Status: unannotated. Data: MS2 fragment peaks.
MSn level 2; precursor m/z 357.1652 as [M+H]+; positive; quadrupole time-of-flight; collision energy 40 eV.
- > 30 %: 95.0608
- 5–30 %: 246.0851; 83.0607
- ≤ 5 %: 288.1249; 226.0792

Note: [M+H]+ assumed; M = 357.1652 - 1.0073 = 356.1579 Da.
Accurate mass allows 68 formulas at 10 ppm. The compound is C15H19F3N6O (+1.9 ppm, 8 rings plus double bonds).
Peak-by-peak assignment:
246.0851 C10H11F3N3O+, loss of C5H9N3
226.0792 C10H10F2N3O+, loss of C5H10FN3
95.0608 C5H7N2+, loss of C10H13F3N4O
83.0607 C4H7N2+, loss of C11H13F3N4O
Structure: O=C(NCc1cnn(C)c1)NCC1CCc2nc(C(F)(F)F)cn2C1 (C15H19F3N6O).
